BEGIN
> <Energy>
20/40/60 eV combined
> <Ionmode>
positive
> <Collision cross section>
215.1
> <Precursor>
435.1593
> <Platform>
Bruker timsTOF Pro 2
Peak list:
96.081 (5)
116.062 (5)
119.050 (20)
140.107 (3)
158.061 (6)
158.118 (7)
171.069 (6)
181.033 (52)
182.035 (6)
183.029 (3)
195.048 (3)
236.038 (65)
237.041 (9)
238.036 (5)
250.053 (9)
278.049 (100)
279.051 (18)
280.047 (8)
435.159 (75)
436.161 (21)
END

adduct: [M+H]+
formula: C21H26N2O6S
rdbe: 10
groups: carboxylic acid, amide, benzene ring, piperidine
smiles: CS(=O)(=O)c1ccc(-c2cnc(CCC(=O)N3CCCC(CCC(=O)O)C3)o2)cc1
